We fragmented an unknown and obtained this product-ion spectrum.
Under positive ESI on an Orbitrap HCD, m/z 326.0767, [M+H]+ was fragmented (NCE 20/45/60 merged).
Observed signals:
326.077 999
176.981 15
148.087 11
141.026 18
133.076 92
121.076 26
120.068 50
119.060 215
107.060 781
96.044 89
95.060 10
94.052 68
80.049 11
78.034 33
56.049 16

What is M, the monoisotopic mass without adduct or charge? 325.0697
What's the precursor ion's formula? C14H14F2N3O2S+
Propose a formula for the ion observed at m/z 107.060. C6H7N2+
Give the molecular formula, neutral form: C14H13F2N3O2S
Which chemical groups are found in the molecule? aniline nitrogen; sulfonamide; benzene ring; pyridine; aryl fluoride
Assigned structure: O=S(=O)(NC1CN(c2ccccn2)C1)c1cc(F)cc(F)c1
Library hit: 3,5-difluoro-N-[1-(pyridin-2-yl)azetidin-3-yl]benzene-1-sulfonamide
